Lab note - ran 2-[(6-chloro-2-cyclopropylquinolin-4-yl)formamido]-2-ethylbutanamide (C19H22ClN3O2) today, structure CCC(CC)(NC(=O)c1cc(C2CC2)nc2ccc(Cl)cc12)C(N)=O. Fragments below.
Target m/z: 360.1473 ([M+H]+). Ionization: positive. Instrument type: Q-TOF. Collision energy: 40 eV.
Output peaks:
191.0503 / 0.05,
196.1132 / 0.03,
197.1209 / 0.15,
202.0428 / 0.02 "C12H9ClN+",
203.0502 / 0.09,
217.0663 / 0.06,
232.0893 / 1.00,
247.0644 / 0.11 "C13H12ClN2O+",
287.1319 / 0.29 "C17H20ClN2+",
315.1271 / 0.58 "C18H20ClN2O+"
Ion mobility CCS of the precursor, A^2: 189.8
